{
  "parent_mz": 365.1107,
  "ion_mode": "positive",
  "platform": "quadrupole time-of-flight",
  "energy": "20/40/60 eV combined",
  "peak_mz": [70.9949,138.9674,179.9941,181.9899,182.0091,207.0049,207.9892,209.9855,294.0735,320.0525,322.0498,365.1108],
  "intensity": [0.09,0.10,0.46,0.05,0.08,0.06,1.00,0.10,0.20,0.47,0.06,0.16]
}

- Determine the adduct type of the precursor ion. [M+H]+
- Which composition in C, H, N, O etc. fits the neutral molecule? C16H20N4O2S2
- What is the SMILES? CCNC(=O)N1CCC(NC(=O)c2sc(-c3ccsc3)nc2C)C1
